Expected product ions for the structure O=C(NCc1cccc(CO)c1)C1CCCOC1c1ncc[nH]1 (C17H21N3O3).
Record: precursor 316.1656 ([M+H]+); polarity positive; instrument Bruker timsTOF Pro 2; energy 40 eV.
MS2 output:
strong (>30%): 121.0657 [C8H9O+] 133.0764 [C8H9N2+] 135.0922 [C8H11N2+] 153.1027 [C8H13N2O+] 179.0819 [C9H11N2O2+]
medium (5-30%): 81.0455 [C4H5N2+] 107.0610 [C6H7N2+] 111.0446 [C6H7O2+] 119.0612 [C7H7N2+] 120.0684 [C7H8N2+] 151.0507 [C7H7N2O2+] 161.0715 [C9H9N2O+]
CCS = 170.9
